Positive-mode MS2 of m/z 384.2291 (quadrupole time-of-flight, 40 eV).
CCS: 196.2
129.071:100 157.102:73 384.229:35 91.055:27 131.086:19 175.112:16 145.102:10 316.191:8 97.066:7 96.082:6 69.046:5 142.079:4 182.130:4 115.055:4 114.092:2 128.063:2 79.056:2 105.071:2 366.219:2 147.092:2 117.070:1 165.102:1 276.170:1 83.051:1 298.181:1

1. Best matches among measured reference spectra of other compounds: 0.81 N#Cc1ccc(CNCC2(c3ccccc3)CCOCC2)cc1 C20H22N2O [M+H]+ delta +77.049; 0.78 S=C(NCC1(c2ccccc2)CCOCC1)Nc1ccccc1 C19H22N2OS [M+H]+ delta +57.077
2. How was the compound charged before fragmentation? [M+H]+
3. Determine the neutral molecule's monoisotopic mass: 383.2209
4. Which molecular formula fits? C22H29N3O3
5. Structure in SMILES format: O=C(NC1CC(Cn2ccnc2)CC1O)C1(Cc2ccccc2)CCOCC1
